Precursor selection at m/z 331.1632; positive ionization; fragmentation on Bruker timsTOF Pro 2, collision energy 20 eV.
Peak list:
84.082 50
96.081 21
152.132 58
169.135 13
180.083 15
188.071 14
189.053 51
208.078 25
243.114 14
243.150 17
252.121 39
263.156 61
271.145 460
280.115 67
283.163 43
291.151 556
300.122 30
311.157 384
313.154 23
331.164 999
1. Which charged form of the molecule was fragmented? [M+H]+
2. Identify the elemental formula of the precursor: C16H22F3N2O2+
3. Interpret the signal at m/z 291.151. C16H20FN2O2+
4. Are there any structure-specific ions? 84.082 = tetrahydropyridinium (piperidine type)
5. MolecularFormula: C16H21F3N2O2
6. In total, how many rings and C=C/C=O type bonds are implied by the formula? 6
7. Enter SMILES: C1CN(C(=O)C(C)Oc2ccccc2C(F)(F)F)CCC1NC
